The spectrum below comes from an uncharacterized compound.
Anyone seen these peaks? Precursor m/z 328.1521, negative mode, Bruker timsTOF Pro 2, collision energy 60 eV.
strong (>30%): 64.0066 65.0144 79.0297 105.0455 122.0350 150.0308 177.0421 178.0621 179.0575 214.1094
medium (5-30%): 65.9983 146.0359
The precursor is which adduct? [M-H]-
Monoisotopic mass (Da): 329.1600
Write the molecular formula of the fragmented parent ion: C15H18N7O2-
Fragment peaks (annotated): 179.0575 C7H7N4O2-; 177.0421 C7H5N4O2-; 150.0308 C6H4N3O2-; 122.0350 C5H4N3O-; 105.0455 C6H5N2-; 79.0297 C4H3N2-; 65.0144 C3HN2-; 64.0066 C3N2-
m/z 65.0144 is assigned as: C3HN2-
What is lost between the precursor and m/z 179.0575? C8H11N3
Elemental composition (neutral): C15H19N7O2
Compute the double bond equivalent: 10
Functional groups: aniline nitrogen; nitrile; pyrimidine
Enter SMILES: CCc1nc2n(n1)CC(Nc1c(C#N)c(=O)n(C)c(=O)n1C)CC2
